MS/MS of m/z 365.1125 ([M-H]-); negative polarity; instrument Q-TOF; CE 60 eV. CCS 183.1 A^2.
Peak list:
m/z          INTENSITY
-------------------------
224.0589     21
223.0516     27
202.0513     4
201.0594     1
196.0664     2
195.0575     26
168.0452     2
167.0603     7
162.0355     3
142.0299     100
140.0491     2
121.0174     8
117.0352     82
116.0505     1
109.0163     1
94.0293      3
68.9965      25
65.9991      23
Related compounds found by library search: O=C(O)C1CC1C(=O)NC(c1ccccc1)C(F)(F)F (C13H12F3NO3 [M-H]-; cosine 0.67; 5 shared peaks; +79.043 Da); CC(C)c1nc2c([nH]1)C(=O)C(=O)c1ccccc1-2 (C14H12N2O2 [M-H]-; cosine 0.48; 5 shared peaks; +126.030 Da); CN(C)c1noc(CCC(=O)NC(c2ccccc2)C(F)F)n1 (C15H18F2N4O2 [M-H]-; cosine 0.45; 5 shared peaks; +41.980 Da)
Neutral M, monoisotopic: 366.1191
Which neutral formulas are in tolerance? C18H17F3N2O3 (+1.8 ppm), C19H24FO2PS (-5.7 ppm), C13H15F5N6O (-8.1 ppm), C21H14N6O (-8.6 ppm), C8H21ClF2N8O2S (+9.0 ppm); 120 CHNOPSFCl formulas within 10 ppm
Proposed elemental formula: C18H17F3N2O3
What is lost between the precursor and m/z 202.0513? C7H8F3N
Assigned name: 1-[(furan-2-yl)methyl]-5-oxo-N-(2,2,2-trifluoro-1-phenylethyl)pyrrolidine-3-carboxamide
Candidate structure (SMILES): O=C(NC(c1ccccc1)C(F)(F)F)C1CC(=O)N(Cc2ccco2)C1
